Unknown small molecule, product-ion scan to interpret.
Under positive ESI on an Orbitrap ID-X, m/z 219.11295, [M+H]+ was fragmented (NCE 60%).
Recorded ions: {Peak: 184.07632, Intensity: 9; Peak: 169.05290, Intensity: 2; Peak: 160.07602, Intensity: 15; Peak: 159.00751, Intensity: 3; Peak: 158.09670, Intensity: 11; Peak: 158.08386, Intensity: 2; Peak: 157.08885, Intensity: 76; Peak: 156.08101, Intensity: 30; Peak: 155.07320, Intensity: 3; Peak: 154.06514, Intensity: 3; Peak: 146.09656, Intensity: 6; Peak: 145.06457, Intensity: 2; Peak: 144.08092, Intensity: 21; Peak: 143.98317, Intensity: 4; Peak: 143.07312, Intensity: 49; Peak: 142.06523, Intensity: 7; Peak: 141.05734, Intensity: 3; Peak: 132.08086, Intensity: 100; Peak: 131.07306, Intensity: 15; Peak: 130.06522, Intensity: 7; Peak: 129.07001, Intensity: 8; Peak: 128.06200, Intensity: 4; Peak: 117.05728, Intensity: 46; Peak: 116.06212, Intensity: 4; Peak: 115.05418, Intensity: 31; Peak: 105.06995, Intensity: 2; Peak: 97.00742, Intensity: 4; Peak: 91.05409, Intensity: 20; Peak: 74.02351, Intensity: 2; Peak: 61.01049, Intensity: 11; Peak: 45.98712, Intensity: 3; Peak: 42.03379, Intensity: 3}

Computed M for [M+H]+: 219.11295 - 1.0073 = 218.1057
Mass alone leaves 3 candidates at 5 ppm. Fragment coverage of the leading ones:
C12H14N2O2 +0.7 ppm, 92%
C9H15FN2O3 -4.6 ppm, 1%
C7H15ClN6 +4.6 ppm, 4%
Since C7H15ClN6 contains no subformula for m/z 132.08086, and C12H14N2O2 yields C9H10N+, the latter is preferred.
C12H14N2O2 is favoured by the fragmentation data (+0.7 ppm; RDBE 7).
Going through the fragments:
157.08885 C11H11N+, loss of CH4NO2
143.07312 C10H9N+, loss of C2H6NO2
132.08086 C9H10N+, loss of C3H5NO2
117.05728 C8H7N+, loss of C4H8NO2
115.05418 C9H7+, loss of C3H8N2O2
Which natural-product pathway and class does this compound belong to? Amino acids and Peptides > Small peptides > Aminoacids
Top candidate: 1-Methyl-L-tryptophan, C12H14N2O2, SMILES Cn1cc(CC(N)C(=O)O)c2ccccc21
